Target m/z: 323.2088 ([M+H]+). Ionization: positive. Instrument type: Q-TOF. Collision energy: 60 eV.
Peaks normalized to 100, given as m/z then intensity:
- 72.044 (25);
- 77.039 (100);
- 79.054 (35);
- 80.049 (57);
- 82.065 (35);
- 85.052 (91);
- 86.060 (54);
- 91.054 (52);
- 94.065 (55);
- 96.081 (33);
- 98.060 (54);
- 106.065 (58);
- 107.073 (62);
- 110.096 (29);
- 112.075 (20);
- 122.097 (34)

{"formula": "C16H26N4O3", "rdbe": "6", "smiles": "CC(C)C(O)Cc1cn(CC(=O)N2CCOCC2C2CC2)nn1"}
